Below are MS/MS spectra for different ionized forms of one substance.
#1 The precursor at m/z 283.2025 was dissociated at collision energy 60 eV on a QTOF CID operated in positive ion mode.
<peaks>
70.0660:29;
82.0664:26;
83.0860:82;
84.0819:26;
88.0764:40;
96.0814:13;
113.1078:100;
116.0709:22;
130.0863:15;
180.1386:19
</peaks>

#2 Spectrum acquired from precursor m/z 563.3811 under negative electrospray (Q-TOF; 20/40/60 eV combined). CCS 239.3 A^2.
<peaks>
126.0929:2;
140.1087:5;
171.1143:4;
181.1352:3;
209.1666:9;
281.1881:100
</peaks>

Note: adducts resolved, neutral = 282.1952 from 283.2025 as [M+H]+, 282.1942 from 563.3811 as [2M-H]-.
FORMULA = C15H26N2O3
FRAGMENTS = from the [M+H]+ precursor, 113.1078 C6H13N2+, 88.0764 C4H10NO+, 84.0819 C5H10N+, 83.0860 C6H11+, 70.0660 C4H8N+
SMILES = O=C(O)CCN1CCCN(C(=O)CC2CCCC2)CC1
